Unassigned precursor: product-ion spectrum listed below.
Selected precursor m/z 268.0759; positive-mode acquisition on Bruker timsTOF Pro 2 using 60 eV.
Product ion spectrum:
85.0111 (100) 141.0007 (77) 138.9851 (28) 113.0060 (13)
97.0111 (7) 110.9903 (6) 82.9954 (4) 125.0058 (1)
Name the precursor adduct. [M+H]+
What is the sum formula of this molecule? C11H13N3O3S
Compound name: 3-({methyl[(3-methyl-1,2,4-oxadiazol-5-yl)methyl]amino}methyl)thiophene-2-carboxylic acid
Structure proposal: Cc1noc(CN(C)Cc2ccsc2C(=O)O)n1
